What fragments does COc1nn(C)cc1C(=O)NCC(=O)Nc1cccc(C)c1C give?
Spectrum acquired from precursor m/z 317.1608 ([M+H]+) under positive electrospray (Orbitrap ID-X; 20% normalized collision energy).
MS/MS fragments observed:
peak_list <- data.frame(mz = c(139.0502, 168.0768, 196.0717),
  intensity = c(84.4, 49.4, 100.0),
  label = c("C6H7N2O2+", "C7H10N3O2+", "C8H10N3O3+"))
